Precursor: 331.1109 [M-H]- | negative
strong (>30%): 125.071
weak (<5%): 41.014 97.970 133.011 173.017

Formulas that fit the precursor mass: C18H21O4P (+1.3 ppm), C12H21ClN6OS (-1.3 ppm), C16H22ClFO4 (-2.7 ppm), C17H20N2O3S (-3.9 ppm); 36 CHNOPSFCl formulas within 5 ppm
What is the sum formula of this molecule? C17H20N2O3S
Predicted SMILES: O=C(CCCC)Nc1nc(-c2ccccc2)c(C(=O)OCC)s1
Instrument: Orbitrap ID-X
Which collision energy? NCE 60
